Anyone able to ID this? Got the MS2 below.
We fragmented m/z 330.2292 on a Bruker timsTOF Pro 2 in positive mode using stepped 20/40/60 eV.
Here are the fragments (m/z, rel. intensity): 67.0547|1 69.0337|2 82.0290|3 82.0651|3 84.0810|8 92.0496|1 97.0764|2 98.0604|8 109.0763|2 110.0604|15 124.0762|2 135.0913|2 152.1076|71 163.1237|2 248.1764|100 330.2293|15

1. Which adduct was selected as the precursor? [M+H]+
2. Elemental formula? C18H27N5O
3. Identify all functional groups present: amide; pyrrolidine; imidazole; pyrazole
4. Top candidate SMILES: n1(CC2CCCN2C(=O)CCCn2ccnc2C)nc(C)cc1C
